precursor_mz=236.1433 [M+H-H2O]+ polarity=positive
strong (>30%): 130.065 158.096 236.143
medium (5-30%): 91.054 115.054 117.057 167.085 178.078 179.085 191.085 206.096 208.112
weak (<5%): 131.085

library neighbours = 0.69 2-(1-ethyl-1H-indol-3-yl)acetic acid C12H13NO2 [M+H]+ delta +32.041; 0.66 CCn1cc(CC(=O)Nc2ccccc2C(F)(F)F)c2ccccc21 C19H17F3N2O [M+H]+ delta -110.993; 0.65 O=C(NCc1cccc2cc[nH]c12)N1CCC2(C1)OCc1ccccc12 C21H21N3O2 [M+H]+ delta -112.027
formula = C17H19NO
smiles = OC(c1ccccc1)(c1ccccc1)C1CCCN1
instrument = Orbitrap ID-X
collision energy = NCE 45
